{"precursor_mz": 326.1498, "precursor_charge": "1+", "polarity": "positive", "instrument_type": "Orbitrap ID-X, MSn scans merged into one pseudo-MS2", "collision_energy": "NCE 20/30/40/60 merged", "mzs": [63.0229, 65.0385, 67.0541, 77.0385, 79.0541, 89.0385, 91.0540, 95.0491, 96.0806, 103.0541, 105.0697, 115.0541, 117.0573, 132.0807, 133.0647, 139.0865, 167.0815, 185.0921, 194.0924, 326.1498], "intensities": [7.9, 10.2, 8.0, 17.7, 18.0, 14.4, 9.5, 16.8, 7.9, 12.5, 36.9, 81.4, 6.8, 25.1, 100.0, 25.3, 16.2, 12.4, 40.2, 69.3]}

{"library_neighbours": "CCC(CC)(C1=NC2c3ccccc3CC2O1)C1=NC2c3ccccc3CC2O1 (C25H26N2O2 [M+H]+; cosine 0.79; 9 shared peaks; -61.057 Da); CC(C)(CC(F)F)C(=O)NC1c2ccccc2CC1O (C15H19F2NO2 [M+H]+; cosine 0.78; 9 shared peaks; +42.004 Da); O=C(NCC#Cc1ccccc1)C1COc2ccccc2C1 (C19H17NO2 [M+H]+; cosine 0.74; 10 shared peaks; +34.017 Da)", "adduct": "[M+H-H2O]+", "candidate_formulas": "C18H21N3O4 (-0.3 ppm), C10H23ClFN7O3 (-1.2 ppm), C13H21F4N3O3 (+3.4 ppm); 26 CHNOPSFCl formulas within 5 ppm", "formula": "C18H21N3O4", "fragments": "194.0924 C9H12N3O2+; 133.0647 C9H9O+; 115.0541 C9H7+", "diagnostic_ions": "77.0385 = phenyl", "smiles": "O=C(CN1C(=O)NC2(CCCC2)C1=O)NC1c2ccccc2CC1O"}
